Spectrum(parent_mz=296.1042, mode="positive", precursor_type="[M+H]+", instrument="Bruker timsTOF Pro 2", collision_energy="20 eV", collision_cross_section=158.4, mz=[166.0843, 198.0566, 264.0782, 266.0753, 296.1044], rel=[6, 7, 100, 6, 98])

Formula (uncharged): C11H16F3N3OS
Main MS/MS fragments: 264.0782 C10H13F3N3S+, 166.0843 C7H11F3N+
Tentative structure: FC(F)(F)CC1CCCN(c2nc(COC)ns2)C1
